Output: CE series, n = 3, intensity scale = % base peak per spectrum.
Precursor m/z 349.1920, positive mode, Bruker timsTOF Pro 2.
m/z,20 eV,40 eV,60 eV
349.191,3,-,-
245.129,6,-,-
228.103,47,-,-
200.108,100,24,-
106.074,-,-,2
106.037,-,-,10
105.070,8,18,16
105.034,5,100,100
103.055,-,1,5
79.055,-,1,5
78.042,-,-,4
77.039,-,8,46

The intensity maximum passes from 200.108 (C13H14NO+) at low energy to 105.034 (C7H5O+) at high energy.
Question: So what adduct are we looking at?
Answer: [M+H]+
Question: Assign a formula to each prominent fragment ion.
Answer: 228.103 C14H14NO2+; 200.108 C13H14NO+; 105.070 C8H9+; 105.034 C7H5O+; 77.039 C6H5+
Question: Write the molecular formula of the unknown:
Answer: C22H24N2O2
Question: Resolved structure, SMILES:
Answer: CC(NC(=O)C1C2CCC(C2)N1C(=O)c1ccccc1)c1ccccc1
